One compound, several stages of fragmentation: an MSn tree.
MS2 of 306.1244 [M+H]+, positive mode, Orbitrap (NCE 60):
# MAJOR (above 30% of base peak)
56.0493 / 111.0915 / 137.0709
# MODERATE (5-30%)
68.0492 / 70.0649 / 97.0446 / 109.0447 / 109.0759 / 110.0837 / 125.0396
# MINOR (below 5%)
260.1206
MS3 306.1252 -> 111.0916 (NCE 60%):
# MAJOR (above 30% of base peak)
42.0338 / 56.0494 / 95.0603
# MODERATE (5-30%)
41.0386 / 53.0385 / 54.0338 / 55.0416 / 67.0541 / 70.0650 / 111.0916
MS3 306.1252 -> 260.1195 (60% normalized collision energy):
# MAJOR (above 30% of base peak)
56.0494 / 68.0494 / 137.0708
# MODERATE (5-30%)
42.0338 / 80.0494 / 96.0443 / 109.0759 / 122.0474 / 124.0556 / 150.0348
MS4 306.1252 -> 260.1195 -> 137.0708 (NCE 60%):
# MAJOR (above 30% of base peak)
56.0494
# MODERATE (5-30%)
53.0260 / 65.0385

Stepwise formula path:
C15H17FN3O3+ -(C9H6FNO3)-> C6H11N2+
C15H17FN3O3+ -(CH2O2)-> C14H15FN3O+ -(C7H6FN)-> C7H9N2O+
1. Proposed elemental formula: C15H16FN3O3
2. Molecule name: 2-(2-fluorophenyl)-2-[(1,3,5-trimethyl-1H-pyrazol-4-yl)formamido]acetic acid
3. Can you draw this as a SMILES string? Cc1nn(C)c(C)c1C(=O)NC(C(=O)O)c1ccccc1F
